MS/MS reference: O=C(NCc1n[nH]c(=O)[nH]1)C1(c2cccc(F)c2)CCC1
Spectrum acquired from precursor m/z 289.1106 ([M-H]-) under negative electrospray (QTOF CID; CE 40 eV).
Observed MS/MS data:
{"mz": [96.021,101.040,111.031,121.046,139.026,149.077,261.080],
 "intensity": [36.7,15.3,25.4,85.9,100.0,23.8,39.3],
 "annotation": ["","C8H5-","C3H3N4O-","C8H6F-","C4H3N4O2-","C10H10F-","C12H10FN4O2-"]}
